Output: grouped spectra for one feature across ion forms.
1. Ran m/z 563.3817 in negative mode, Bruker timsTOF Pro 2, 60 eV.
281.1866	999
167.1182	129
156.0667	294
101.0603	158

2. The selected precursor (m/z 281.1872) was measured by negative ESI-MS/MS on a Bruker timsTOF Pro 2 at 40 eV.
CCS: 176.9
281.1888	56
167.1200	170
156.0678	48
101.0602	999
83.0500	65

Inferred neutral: 282.1945 from 563.3817 as [2M-H]-; 282.1945 from 281.1872 as [M-H]-
1. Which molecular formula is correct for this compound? C15H26N2O3
2. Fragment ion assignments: from the [M-H]- precursor, 167.1200 C9H15N2O-; 156.0678 C7H10NO3-; 101.0602 C5H9O2-; 83.0500 C5H7O-
3. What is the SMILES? CC(C)C(CNC(=O)N1CCC(C2CC2)CC1)C(=O)O
